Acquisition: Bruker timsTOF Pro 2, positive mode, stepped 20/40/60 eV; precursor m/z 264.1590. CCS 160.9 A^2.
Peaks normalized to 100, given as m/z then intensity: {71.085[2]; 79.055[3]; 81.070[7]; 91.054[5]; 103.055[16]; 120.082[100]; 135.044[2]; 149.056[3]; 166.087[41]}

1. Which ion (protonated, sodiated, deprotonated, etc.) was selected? [M+H]+
2. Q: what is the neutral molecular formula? C15H21NO3
3. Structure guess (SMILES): c1(CC(NC(=O)CCC(C)C)C(=O)O)ccccc1
4. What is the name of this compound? 2-(4-methylpentanamido)-3-phenylpropanoic acid
